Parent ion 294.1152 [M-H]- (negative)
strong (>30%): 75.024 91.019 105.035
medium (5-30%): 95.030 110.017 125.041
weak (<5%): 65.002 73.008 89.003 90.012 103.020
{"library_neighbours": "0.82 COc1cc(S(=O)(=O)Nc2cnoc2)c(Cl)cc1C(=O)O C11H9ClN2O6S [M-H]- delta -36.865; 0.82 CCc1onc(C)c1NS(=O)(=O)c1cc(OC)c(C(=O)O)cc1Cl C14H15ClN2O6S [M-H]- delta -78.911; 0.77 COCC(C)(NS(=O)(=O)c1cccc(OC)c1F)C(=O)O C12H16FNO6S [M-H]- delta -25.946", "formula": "C15H18FNO4", "fragments": "125.041 C7H6FO-; 110.017 C6H3FO-; 105.035 C7H5O-; 95.030 C6H4F-; 91.019 C6H3O-; 90.012 C6H2O-; 89.003 C6HO-; 75.024 C6H3-", "rdbe": "7", "smiles": "O=C(O)C(C)CN(C(=O)c1cccc(OC)c1F)C1CC1", "name": "3-[N-cyclopropyl-1-(2-fluoro-3-methoxyphenyl)formamido]-2-methylpropanoic acid", "instrument": "Bruker timsTOF Pro 2", "collision_energy": "60 eV", "ccs": "169.8"}
